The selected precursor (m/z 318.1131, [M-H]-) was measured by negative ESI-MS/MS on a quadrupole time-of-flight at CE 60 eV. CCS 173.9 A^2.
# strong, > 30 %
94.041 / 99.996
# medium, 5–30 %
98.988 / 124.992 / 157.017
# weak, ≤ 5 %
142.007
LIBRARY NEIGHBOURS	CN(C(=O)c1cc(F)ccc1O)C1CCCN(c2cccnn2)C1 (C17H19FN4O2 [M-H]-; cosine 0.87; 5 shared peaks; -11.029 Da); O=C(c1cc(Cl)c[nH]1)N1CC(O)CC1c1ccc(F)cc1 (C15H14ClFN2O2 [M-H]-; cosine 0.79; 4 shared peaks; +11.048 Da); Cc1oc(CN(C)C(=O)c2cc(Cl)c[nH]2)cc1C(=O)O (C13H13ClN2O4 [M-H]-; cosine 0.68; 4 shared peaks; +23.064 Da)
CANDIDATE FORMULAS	C10H15F2N7O3 (-0.2 ppm), C15H18ClN5O (+1.2 ppm), C12H19ClFN5O2 (-2.4 ppm), C17H18FNO4 (-5.0 ppm); 51 CHNOPSFCl formulas within 10 ppm
FORMULA	C15H18ClN5O
SMILES	CN(C(=O)c1cc(Cl)c[nH]1)C1CCCN(c2cccnn2)C1
